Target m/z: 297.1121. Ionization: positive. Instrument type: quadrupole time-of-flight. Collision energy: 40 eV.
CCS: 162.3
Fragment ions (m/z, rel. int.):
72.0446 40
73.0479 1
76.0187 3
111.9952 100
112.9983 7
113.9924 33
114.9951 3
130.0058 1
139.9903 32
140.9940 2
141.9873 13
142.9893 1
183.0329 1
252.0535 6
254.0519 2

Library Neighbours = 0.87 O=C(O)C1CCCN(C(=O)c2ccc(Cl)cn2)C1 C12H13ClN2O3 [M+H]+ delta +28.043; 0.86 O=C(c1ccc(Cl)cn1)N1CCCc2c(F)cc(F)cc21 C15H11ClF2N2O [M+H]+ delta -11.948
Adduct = [M+H]+
Formula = C13H17ClN4O2
Precursor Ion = C13H18ClN4O2+
Rdbe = 7
Smiles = CN(C)C(=O)N1CCN(C(=O)c2cc(Cl)ccn2)CC1
